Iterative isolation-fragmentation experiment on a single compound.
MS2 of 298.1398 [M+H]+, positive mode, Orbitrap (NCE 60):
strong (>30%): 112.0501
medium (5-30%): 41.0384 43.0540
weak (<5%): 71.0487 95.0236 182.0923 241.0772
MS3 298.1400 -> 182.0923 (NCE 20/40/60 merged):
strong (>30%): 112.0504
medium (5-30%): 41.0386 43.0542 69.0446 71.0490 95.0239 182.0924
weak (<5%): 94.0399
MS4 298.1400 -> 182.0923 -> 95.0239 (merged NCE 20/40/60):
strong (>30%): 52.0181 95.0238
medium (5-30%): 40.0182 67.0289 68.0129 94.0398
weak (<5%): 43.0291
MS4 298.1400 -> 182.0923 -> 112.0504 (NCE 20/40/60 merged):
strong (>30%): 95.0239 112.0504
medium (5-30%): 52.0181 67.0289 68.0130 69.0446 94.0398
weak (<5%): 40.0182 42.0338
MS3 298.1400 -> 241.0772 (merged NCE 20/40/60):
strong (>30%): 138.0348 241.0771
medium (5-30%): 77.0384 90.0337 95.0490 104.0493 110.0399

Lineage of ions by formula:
C13H20N3O5+ -(C5H8O3)-> C8H12N3O2+ -(C4H9NO)-> C4H3N2O+
C13H20N3O5+ -(C5H8O3)-> C8H12N3O2+ -(C4H6O)-> C4H6N3O+
Give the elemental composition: C13H19N3O5. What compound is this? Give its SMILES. CC(C)C(=O)Nc1ccn(C2CC(O)C(CO)O2)c(=O)n1.
